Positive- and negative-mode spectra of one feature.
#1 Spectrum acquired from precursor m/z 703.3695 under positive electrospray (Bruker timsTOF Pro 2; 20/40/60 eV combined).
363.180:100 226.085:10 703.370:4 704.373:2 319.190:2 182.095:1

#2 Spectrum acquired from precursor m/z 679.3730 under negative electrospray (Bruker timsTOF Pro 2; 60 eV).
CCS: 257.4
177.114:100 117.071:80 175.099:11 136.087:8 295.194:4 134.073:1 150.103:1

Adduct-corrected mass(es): 340.1901 from 703.3695 as [2M+Na]+; 340.1901 from 679.3730 as [2M-H]-.
Q: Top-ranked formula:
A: C19H24N4O2
Q: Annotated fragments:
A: from the [2M+Na]+ precursor, 363.180 C19H24N4NaO2+
Q: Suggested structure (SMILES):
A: c1(CN2CCC(C(=O)O)(c3ccccc3)C2)nnc2n1CCCCC2
